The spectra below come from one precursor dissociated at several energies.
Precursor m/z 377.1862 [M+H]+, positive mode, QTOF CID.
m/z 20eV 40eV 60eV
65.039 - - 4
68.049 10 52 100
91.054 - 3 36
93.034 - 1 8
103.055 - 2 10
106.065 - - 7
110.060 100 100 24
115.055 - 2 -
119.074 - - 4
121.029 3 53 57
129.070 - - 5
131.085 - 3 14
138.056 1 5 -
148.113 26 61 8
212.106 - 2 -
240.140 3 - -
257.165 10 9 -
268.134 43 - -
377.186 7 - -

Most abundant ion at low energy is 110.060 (C6H8NO+); at high energy it is 68.049 (C4H6N+).
Composition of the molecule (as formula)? C23H24N2O3. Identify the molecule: 2-[(3,5-dimethyl-1,2-oxazol-4-yl)methoxy]-N-[(1-phenylcyclopropyl)methyl]benzamide. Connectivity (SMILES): Cc1noc(C)c1COc1ccccc1C(=O)NCC1(c2ccccc2)CC1.
